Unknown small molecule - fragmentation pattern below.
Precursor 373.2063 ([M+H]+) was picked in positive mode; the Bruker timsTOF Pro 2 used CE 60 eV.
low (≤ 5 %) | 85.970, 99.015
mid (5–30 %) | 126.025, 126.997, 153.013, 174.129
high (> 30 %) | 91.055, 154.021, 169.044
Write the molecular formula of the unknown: C20H28N4OS
Predicted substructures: tertiary amine, urea, benzene ring, piperidine, thiazole
Structure, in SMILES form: CC(C)c1cnc(NC(=O)N(C)C2CCN(Cc3ccccc3)CC2)s1
